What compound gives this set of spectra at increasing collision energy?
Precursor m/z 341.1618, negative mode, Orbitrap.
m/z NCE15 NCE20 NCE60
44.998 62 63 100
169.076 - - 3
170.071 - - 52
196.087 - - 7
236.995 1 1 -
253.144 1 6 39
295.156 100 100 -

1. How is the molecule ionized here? [M+HCOO]-
2. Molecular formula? C17H20N4O
3. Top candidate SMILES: c1(NC2CCN(C(C)=O)CC2)cc(-c2ccccc2)ncn1
